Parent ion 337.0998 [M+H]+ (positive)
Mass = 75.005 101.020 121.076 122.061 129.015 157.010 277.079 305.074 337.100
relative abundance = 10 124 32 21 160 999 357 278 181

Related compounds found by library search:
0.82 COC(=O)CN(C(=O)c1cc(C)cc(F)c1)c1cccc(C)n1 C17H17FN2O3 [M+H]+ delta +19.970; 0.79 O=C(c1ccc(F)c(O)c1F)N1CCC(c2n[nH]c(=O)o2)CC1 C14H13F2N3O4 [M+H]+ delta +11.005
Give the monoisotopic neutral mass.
336.0922
Q: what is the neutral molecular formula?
C16H14F2N2O4
State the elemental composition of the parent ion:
C16H15F2N2O4+
Which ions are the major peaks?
305.074 C15H11F2N2O3+, 277.079 C14H11F2N2O2+, 157.010 C7H3F2O2+, 129.015 C6H3F2O+, 101.020 C5H3F2+
Structural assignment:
COC(=O)N(C)c1ccc(NC(=O)c2c(F)ccc(O)c2F)cc1
Instrument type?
Bruker timsTOF Pro 2
Collision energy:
stepped 20/40/60 eV
Collision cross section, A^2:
180.9
